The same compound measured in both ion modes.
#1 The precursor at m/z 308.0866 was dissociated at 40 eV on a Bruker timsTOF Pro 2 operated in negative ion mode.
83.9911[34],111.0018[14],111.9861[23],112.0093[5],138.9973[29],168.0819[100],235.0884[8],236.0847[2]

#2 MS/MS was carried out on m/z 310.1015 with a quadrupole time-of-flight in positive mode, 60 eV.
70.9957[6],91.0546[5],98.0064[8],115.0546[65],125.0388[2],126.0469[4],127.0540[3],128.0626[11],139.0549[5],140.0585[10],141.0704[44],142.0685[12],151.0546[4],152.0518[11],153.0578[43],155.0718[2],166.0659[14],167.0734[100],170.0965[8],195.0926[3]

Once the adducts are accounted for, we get 309.0939 from 308.0866 as [M-H]-, 309.0942 from 310.1015 as [M+H]+.
- What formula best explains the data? C17H15N3OS
- Product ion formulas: from the [M-H]- precursor, 168.0819 C12H10N-, 138.9973 C5H3N2OS-, 112.0093 C4H4N2S-, 111.0018 C4H3N2S-, 83.9911 C3H2NS-
- Enter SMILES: Cc1ccc(-c2cncc(C(=O)NCc3cscn3)c2)cc1
- What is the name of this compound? 5-(4-methylphenyl)-N-[(1,3-thiazol-4-yl)methyl]pyridine-3-carboxamide
